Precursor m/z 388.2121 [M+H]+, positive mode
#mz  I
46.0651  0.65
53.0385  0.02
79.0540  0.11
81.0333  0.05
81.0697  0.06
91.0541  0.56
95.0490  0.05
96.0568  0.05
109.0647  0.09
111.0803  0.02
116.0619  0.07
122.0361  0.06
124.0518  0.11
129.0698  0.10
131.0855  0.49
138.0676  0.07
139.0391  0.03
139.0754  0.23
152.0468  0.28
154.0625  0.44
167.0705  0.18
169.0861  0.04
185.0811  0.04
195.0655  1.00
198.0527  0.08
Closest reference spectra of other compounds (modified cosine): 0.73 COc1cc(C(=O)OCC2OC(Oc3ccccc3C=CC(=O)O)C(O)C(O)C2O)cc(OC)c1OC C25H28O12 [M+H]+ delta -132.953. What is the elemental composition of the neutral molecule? C22H29NO5. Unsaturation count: 9. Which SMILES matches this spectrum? CCC(COC(=O)c1cc(OC)c(OC)c(OC)c1)(c1ccccc1)N(C)C. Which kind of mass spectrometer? Orbitrap ID-X. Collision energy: NCE 60%.
